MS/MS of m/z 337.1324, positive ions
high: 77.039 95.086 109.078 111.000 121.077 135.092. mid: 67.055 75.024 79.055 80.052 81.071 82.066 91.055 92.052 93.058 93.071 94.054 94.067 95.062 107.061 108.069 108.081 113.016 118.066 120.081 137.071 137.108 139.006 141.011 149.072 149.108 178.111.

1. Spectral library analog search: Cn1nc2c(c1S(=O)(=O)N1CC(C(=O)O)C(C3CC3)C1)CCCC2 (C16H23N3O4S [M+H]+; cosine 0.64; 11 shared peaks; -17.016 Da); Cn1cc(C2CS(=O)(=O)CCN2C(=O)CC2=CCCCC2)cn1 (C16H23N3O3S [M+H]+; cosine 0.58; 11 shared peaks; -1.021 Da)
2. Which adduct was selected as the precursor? [M+H]+
3. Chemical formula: C17H21ClN2O3
4. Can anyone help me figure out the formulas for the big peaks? 135.092 C8H11N2+, 111.000 C6H4Cl+, 109.078 C6H9N2+, 95.086 C7H11+, 77.039 C6H5+
5. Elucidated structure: C(Oc1ccccc1Cl)c1nc(C2(CCOC)CCCC2)no1
6. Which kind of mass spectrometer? Bruker timsTOF Pro 2
7. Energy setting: 60 eV
8. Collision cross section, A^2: 174.9
